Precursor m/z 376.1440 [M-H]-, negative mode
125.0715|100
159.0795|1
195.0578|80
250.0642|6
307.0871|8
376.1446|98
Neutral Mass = 377.1506
Formula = C19H24ClN3O3
Precursor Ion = C19H23ClN3O3-
Smiles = O=C(NCC1(c2cccc(Cl)c2)CCOCC1)N1CC(=O)N(C2CC2)C1
Instrument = Bruker timsTOF Pro 2
Collision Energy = stepped 20/40/60 eV
Ccs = 193.8
